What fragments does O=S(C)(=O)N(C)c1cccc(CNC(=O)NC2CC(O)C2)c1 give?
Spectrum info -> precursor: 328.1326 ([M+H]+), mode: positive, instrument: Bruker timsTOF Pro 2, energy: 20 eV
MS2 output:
(70.066, 29) C4H8N+ / (88.077, 999) C4H10NO+ / (198.060, 554) C9H12NO2S+ / (215.086, 468) C9H15N2O2S+ / (249.149, 23) C13H19N3O2+
CCS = 169.3
